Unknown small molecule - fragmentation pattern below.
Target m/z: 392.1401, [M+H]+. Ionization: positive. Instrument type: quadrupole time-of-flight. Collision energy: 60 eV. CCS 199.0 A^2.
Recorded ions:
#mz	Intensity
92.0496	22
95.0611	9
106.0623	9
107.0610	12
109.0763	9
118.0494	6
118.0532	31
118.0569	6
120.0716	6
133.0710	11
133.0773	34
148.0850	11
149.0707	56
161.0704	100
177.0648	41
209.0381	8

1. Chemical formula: C17H21N5O4S
2. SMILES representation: Cn1cc(C2OCCC2NS(=O)(=O)c2ccc3c(c2)n(C)c(=O)n3C)cn1
